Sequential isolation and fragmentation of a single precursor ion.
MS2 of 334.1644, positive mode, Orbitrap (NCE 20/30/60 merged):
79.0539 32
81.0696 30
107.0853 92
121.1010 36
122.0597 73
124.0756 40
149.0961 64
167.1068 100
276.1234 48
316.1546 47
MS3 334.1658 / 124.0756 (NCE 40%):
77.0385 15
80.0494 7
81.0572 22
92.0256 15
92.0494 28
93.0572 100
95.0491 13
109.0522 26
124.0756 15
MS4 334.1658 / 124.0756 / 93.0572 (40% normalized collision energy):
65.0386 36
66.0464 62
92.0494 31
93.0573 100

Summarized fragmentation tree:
C18H24NO5+, minus C11H14O4 gives C7H10NO+, minus CH3O gives C6H7N+
Q: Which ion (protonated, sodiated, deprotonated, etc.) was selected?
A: [M+H]+
Q: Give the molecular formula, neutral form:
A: C18H23NO5
Q: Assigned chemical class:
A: Benzene and substituted derivatives / Anilides
Q: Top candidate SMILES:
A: COc1ccc(NC(=O)C2CC(=O)OC23CCOC(C)(C)C3)cc1
Q: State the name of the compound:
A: N-(4-methoxyphenyl)-7,7-dimethyl-2-oxo-1,8-dioxaspiro[4.5]decane-4-carboxamide
